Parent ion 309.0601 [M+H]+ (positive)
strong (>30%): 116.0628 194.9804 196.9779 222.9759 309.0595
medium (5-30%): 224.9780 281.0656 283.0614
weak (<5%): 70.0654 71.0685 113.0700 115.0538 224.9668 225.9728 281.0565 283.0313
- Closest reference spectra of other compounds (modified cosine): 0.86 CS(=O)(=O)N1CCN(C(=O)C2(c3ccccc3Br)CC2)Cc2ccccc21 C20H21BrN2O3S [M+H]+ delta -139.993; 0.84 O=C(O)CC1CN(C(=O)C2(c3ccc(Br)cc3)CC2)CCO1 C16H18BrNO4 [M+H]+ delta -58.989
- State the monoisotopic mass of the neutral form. 308.0524
- Identify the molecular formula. C14H17BrN2O
- Structure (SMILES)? NC1CCN(C(=O)C2(c3cccc(Br)c3)CC2)C1
- Instrument: Bruker timsTOF Pro 2
- Collision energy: 20 eV
- CCS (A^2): 162.1
